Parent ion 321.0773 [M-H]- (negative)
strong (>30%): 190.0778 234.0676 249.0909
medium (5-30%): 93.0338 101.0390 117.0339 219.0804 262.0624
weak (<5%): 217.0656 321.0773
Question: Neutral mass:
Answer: 322.0841
Question: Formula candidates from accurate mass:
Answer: C19H14O5 (+1.4 ppm), C14H17F3O3S (-1.5 ppm), C7H14F4N6O2S (+3.3 ppm), C17H19FOS2 (-4.8 ppm); 38 CHNOPSFCl formulas within 5 ppm
Question: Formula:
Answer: C19H14O5
Question: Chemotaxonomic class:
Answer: Dihydrofurans
Question: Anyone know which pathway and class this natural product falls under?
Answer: Shikimates and Phenylpropanoids; Diazotetronic acids and derivatives
Question: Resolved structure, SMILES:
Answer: COC(=O)C(=C1OC(=O)C(c2ccccc2)=C1O)c1ccccc1
Question: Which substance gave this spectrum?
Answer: vulpinic acid
Question: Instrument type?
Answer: Orbitrap ID-X
Question: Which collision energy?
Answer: NCE 45
